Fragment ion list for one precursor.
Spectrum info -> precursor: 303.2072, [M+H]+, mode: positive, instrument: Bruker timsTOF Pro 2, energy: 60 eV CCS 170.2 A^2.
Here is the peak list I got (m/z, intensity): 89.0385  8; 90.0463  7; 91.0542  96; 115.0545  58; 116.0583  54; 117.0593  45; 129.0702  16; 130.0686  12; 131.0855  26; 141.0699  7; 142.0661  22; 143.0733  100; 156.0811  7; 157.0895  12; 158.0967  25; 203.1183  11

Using [M+H]+, the arithmetic 303.2072 - 1.0073 gives 302.1999 Da for M.
Within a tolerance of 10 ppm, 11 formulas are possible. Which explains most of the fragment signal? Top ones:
C11H26N8S -0.6 ppm, 23%
C18H26N2O2 +1.6 ppm, 89%
C15H27FN2O3 -2.1 ppm, 24%
C11H23FN8O +6.7 ppm, 58%
C16H25F3N2 +9.7 ppm, 20%
Highest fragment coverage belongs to C18H26N2O2, which deviates by +1.6 ppm and has RDBE 7.
Consistent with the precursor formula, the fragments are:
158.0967 C11H12N+, loss of C7H15NO2
143.0733 C10H9N+, loss of C8H18NO2
142.0661 C10H8N+, loss of C8H19NO2
131.0855 C10H11+, loss of C8H16N2O2
129.0702 C10H9+, loss of C8H18N2O2
115.0545 C9H7+, loss of C9H20N2O2
91.0542 C7H7+, loss of C11H20N2O2; benzyl/tropylium
Putative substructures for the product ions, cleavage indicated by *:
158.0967 *Cc1ccccc1C(C)(C)C#N
143.0733 *c1ccccc1C(C)(C)C#N
142.0661 *c1ccccc1C(C)(C)C#N
131.0855 *Cc1ccccc1C(*)(C)C
The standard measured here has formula C18H26N2O2 and structure CC(C)(C#N)c1ccccc1CN(CCO)C1CCOCC1.
